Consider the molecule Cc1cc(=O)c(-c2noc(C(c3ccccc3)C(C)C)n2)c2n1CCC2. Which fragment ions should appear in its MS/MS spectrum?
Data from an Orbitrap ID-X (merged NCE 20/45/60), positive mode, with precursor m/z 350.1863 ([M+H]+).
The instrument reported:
strong (>30%): 91.054 190.097 350.186
medium (5-30%): 105.070 159.117 162.066 175.087
weak (<5%): 67.054 133.101 158.084 163.086
